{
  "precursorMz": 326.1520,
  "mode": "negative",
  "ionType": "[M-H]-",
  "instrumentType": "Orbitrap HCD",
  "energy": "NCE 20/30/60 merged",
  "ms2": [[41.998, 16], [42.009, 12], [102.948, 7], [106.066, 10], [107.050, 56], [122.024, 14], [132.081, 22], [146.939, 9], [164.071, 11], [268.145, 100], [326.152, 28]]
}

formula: C18H21N3O3
smiles: Cc1ccc(OCC(=O)NCCCNC(=O)c2cccnc2)cc1
